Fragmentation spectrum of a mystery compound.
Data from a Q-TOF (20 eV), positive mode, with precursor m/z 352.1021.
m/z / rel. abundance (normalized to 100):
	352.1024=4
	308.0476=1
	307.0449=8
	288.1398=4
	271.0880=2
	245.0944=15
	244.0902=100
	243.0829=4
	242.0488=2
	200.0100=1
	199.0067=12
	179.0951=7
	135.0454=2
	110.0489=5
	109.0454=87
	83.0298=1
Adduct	[M+H]+
Formula	C17H18FNO4S
Groups	sulfonamide; benzene ring; aryl fluoride
Smiles	CCN(Cc1cccc(F)c1)S(=O)(=O)c1ccc2c(c1)OCCO2
Name	N-ethyl-N-[(3-fluorophenyl)methyl]-2,3-dihydro-1,4-benzodioxine-6-sulfonamide
